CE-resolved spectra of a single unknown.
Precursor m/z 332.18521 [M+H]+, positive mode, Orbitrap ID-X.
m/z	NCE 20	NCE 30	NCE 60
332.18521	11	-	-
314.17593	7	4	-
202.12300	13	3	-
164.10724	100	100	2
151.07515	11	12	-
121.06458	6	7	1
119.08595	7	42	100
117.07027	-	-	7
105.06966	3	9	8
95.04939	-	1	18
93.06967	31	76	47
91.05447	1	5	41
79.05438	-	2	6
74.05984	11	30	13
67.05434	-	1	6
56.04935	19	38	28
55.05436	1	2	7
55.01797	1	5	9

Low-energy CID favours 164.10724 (C10H14NO+), whereas high-energy CID favours 119.08595 (C9H11+).
Note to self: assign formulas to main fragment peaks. 202.12300 C13H16NO+, 164.10724 C10H14NO+, 151.07515 C9H11O2+, 119.08595 C9H11+, 95.04939 C6H7O+, 93.06967 C7H9+, 91.05447 C7H7+, 74.05984 C3H8NO+
Identify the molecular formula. C19H25NO4
Q: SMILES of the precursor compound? CCc1ccccc1CC(=O)NC1CCOC2(C1)CC(C(=O)O)C2
